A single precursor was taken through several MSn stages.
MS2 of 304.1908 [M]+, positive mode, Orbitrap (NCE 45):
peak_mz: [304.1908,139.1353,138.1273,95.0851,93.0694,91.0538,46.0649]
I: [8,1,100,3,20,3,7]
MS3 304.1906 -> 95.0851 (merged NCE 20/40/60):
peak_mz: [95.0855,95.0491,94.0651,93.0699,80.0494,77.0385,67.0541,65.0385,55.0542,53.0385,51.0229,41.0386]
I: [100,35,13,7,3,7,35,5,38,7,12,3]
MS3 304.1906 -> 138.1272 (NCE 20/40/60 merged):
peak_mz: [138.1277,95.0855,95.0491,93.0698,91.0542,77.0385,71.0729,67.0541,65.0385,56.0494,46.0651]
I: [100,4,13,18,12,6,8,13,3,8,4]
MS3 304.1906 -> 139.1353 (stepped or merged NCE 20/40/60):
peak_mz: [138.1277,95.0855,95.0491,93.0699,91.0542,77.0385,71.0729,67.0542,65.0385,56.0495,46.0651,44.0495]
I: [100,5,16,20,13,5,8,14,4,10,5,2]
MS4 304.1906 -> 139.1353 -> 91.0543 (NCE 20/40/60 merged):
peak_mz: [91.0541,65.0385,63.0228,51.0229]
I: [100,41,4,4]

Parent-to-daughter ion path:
C18H26NO3+ -(C11H15NO3)-> C7H11+
C18H26NO3+ -(C9H10O3)-> C9H16N+
C18H26NO3+ -(C9H9O3)-> C9H17N+ -(C2H10N)-> C7H7+
{"formula": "C18H26NO3+", "class": "Alkaloids and derivatives > Tropane alkaloids", "name": "Methylatropine", "smiles": "C[N+]1(C)C2CCC1CC(OC(=O)C(CO)c1ccccc1)C2"}
